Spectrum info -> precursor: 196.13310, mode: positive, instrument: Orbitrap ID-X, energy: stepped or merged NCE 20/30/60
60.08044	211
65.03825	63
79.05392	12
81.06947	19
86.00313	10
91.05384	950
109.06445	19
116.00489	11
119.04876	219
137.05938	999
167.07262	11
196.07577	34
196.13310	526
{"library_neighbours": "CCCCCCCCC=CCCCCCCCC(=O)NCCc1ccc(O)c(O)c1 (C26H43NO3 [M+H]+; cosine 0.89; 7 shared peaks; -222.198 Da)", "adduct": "[M]+", "formula": "C11H18NO2+", "precursor_ion": "C11H18NO2+", "fragments": "137.05938 C8H9O2+; 119.04876 C8H7O+; 91.05384 C7H7+; 65.03825 C5H5+; 60.08044 C3H10N+", "neutral_losses": "C3H9N (trimethylamine) to 137.05938", "class": "Phenols", "name": "Coryneine", "smiles": "C[N+](C)(C)CCc1ccc(O)c(O)c1"}
